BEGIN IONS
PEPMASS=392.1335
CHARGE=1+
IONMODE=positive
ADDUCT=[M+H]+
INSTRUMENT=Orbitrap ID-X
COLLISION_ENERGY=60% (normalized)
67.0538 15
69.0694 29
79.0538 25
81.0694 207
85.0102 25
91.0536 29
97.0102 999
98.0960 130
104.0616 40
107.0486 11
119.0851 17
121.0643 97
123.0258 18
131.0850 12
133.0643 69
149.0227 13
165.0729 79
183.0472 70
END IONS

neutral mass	391.1276
diagnostic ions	91.0536 = benzyl/tropylium
formula	C20H25NO3S2
smiles	CS(=O)(=O)c1ccc(CCC(=O)NCC2(c3cccs3)CCCC2)cc1
